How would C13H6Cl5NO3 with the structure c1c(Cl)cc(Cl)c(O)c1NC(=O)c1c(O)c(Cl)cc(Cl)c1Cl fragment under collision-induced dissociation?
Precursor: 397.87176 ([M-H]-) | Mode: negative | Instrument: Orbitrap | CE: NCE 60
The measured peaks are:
mz,intensity
201.94618,100
175.96706,79
158.94055,56
194.91705,42
165.96967,13
219.91193,6
379.86020,4
